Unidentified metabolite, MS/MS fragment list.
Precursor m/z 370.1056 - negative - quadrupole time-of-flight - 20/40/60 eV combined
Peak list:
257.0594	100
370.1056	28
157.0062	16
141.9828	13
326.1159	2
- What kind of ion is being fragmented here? [M-H]-
- Elemental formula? C17H22ClNO6
- Structural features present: carboxylic acid, amide, methoxy, benzene ring, morpholine, aryl chloride
- Proposed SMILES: COc1cc(C(=O)N2CCOCC2C(=O)O)cc(Cl)c1OCC(C)C
